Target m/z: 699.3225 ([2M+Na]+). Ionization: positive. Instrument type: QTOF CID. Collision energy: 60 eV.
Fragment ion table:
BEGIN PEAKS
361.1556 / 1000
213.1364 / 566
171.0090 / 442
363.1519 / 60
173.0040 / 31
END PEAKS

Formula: C17H26N2O3S
Smiles: CCCS(=O)(=O)CC(=O)N1Cc2ccccc2N(C)CC1CC
Name: 1-(3-ethyl-1-methyl-2,3,4,5-tetrahydro-1H-1,4-benzodiazepin-4-yl)-2-(propane-1-sulfonyl)ethan-1-one
